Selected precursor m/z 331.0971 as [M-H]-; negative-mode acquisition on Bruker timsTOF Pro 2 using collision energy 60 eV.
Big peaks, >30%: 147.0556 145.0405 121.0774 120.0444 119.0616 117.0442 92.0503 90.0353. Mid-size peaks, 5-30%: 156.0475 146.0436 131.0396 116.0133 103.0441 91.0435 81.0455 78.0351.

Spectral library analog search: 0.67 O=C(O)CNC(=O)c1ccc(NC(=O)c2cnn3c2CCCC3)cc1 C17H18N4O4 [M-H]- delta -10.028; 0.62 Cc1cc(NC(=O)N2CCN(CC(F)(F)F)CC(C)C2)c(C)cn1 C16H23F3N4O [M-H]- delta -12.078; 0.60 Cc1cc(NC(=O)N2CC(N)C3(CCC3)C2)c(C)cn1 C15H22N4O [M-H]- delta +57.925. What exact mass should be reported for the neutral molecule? 332.1040. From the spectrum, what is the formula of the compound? C16H17ClN4O2. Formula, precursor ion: C16H16ClN4O2-. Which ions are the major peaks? 147.0556 C8H7N2O-; 145.0405 C8H5N2O-; 121.0774 C7H9N2-; 92.0503 C6H6N-; 90.0353 C6H4N-. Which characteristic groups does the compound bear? amide, benzene ring, pyrazole, aryl chloride. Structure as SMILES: CNC(=O)c1cc(NC(=O)c2cnn(CC3CC3)c2)ccc1Cl. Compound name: N-[4-chloro-3-(methylcarbamoyl)phenyl]-1-(cyclopropylmethyl)-1H-pyrazole-4-carboxamide.
